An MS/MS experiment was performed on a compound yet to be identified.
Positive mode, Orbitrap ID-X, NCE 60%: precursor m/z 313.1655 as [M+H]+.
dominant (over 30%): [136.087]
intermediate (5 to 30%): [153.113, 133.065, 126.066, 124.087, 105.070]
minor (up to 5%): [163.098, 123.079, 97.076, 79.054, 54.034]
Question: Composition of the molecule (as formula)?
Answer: C17H20N4O2
Question: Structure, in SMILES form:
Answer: O=C(NCCc1nnc2n1CCC2)C1CCOc2ccccc21
